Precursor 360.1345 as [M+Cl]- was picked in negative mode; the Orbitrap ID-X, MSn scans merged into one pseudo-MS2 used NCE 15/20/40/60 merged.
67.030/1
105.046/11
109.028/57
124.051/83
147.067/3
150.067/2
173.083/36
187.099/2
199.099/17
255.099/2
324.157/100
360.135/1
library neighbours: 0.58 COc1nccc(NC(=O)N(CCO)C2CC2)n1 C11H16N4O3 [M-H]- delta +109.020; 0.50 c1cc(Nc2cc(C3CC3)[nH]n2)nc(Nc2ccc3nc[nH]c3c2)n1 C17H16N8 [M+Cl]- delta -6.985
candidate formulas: C16H19N7O (0.0 ppm), C16H27N3S2 (+1.4 ppm), C15H29ClFNOS (+2.6 ppm); 17 CHNOPSFCl formulas within 5 ppm
formula: C16H19N7O
groups: methoxy; piperazine; pyrimidine
smiles: COc1cc(N2CCN(c3ncnc4cc(C)[nH]c34)CC2)ncn1
